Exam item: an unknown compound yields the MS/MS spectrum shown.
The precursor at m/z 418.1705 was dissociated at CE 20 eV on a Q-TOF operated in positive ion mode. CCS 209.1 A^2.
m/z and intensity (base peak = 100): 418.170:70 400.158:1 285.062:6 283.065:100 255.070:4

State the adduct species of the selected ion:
[M+H]+
What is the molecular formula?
C23H23N5OS
Structural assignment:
Cc1cc(C)c(NC(=O)CSc2nc(C)nc3c2cnn3-c2ccccc2)c(C)c1
